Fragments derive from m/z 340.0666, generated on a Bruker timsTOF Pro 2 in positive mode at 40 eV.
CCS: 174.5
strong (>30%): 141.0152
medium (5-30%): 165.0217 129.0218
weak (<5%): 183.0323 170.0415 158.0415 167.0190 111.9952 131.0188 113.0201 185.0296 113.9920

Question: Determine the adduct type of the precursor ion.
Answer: [M+H]+
Question: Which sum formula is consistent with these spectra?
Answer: C15H12ClF2N3O2
Question: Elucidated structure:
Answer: c1cc(F)cc(F)c1C(=O)NCCC(=O)Nc1ccc(Cl)cn1
